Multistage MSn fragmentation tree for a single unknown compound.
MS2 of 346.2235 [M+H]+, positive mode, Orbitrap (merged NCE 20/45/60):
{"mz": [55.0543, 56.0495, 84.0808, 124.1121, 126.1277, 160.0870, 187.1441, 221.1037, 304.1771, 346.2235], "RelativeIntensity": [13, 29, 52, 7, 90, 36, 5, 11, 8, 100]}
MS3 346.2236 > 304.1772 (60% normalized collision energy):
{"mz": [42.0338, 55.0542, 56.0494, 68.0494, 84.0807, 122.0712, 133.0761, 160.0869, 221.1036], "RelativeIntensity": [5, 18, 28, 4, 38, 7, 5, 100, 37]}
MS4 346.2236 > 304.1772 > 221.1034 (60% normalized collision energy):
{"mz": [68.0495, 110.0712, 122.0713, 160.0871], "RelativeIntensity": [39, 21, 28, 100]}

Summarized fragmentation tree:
C18H28N5O2+ -(C3H6)-> C15H22N5O2+ -(C5H9N)-> C10H13N4O2+
What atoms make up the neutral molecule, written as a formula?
C18H27N5O2
Which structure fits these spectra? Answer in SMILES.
Cc1cc(N2CC3OC(=O)N(C4CCN(C(C)C)CC4)C3C2)ncn1
